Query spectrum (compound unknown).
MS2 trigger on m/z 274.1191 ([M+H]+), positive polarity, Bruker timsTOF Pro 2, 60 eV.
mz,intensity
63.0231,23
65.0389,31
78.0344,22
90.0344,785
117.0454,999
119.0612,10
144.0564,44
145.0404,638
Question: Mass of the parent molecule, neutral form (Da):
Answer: 273.1113
Question: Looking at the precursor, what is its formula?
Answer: C14H16N3O3+
Question: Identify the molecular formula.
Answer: C14H15N3O3
Question: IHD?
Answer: 9
Question: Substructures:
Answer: carboxylic acid; amide; pyridine; imidazole
Question: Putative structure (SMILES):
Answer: O=C(NC1(C(=O)O)CCCC1)c1cn2ccccc2n1
